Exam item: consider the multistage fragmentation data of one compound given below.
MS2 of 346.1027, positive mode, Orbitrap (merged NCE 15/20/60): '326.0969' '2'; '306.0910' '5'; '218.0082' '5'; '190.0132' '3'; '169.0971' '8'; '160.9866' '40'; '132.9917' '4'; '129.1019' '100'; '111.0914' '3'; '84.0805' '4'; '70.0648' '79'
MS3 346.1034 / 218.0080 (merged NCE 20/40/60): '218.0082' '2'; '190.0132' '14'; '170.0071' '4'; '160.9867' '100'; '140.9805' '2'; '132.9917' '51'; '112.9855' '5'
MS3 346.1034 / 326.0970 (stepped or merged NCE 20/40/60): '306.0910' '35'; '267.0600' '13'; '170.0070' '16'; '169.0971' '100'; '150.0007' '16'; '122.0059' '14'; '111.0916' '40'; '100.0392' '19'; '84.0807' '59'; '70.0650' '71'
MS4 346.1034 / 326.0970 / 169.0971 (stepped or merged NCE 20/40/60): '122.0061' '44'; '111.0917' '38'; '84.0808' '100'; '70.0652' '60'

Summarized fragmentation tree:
C14H18F2N3O3S+, minus C6H12N2O gives C8H6F2NO2S+
C14H18F2N3O3S+, minus FH gives C14H17FN3O3S+, minus C6H4FNOS gives C8H13N2O2+
Ion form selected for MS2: [M+H]+
Which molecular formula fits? C14H17F2N3O3S
SMILES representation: N(CC(=O)N1CCCC1C(=O)NC)C(=O)c1ccsc1C(F)F
